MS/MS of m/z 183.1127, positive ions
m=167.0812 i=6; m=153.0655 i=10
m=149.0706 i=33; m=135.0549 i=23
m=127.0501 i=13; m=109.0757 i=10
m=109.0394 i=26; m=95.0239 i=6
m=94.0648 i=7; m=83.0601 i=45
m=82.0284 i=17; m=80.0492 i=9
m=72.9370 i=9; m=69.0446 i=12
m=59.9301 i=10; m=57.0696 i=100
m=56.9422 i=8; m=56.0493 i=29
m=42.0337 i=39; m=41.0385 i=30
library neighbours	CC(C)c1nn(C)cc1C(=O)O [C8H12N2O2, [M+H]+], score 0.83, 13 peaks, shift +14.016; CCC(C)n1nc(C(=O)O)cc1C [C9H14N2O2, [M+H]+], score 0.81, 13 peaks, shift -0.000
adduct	[M+H]+
formula	C9H14N2O2
precursor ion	C9H15N2O2+
fragments	149.0706 C8H9N2O+, 83.0601 C4H7N2+, 57.0696 C4H9+
smiles	Cn1cc(C(=O)O)c(C(C)(C)C)n1
instrument	Orbitrap ID-X
collision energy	NCE 60%
